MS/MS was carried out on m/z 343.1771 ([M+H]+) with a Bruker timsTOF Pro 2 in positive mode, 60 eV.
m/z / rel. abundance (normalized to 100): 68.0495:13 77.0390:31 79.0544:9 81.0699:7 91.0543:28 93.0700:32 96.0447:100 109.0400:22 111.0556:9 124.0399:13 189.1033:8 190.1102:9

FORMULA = C18H22N4O3
SMILES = Cc1nc(C)c(C(=O)N2CC3CCCC3(c3nnc(C4CC4)o3)C2)o1
